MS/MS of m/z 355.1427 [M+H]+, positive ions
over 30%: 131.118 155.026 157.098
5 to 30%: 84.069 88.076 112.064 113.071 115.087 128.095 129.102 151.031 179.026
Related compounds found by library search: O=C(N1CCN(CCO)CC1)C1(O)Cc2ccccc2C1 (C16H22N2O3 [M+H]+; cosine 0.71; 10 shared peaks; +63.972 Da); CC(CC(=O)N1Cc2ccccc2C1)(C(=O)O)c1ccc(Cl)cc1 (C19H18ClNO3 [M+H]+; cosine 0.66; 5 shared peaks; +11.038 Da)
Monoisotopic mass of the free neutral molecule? 354.1346
What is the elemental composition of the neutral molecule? C17H23ClN2O4
Compute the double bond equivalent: 7
Structural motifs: carboxylic acid, amide, alcohol, tertiary amine, benzene ring, piperazine, aryl chloride
Please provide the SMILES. CC(CC(=O)N1CCN(CCO)CC1)(C(=O)O)c1ccc(Cl)cc1
Instrument: Bruker timsTOF Pro 2
CE: 40 eV
Collision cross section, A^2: 184.3
